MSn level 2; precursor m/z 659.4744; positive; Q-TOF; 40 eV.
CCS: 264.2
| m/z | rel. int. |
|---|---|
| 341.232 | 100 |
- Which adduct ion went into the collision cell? [2M+Na]+
- Anyone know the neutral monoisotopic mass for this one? 318.2420
- Chemical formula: C18H30N4O
- Key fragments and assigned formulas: 341.232 C18H30N4NaO+
- Ring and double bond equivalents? 6
